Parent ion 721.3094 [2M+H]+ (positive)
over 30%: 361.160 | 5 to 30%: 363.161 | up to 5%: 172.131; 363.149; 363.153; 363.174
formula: C19H24N2O3S
fragments: 172.131 C9H18NO2+
smiles: CCOC1CC(NC(=O)NCc2csc3ccccc23)C12CCCO2
instrument: Bruker timsTOF Pro 2
collision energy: 20 eV
ccs: 269.4
